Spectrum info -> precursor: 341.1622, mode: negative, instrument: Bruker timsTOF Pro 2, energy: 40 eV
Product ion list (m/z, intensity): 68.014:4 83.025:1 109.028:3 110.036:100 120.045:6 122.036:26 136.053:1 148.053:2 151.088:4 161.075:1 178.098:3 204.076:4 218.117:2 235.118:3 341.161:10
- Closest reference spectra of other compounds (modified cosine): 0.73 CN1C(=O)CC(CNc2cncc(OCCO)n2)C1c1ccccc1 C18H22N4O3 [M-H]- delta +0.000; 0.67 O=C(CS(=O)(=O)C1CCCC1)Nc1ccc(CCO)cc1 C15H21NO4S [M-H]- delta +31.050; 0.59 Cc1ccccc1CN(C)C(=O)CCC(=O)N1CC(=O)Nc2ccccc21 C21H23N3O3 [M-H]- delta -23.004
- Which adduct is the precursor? [M-H]-
- Candidate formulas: C18H22N4O3 (+0.8 ppm), C15H26ClF3N2O (+2.6 ppm), C18H25ClF2N2 (+6.0 ppm), C18H22F4N2 (-7.1 ppm); 49 CHNOPSFCl formulas within 10 ppm
- Deduce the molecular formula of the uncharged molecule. C18H22N4O3
- Main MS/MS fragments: 204.076 C10H10N3O2-, 178.098 C9H12N3O-, 151.088 C8H11N2O-, 122.036 C5H4N3O-, 120.045 C7H6NO-, 110.036 C4H4N3O-, 68.014 C3H2NO-
- Structure, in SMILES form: COc1ccc(CNC(=O)C2CCN(c3cc(O)ncn3)CC2)cc1
